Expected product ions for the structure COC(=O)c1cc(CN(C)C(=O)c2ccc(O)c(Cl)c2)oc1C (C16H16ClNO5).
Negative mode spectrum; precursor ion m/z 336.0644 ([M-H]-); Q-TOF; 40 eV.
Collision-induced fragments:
mz = np.array([182.0013,125.9881,148.0403,153.9826,91.0184,150.0561,108.0452,184.0169,135.0325,182.0825])
rel_int = np.array([100,83,55,50,40,36,28,13,3,3])
ann = ["C8H5ClNO2-","C6H3ClO-","C8H6NO2-","C7H3ClO2-","C6H3O-","C8H8NO2-","","C8H7ClNO2-","C7H5NO2-","C9H12NO3-"]
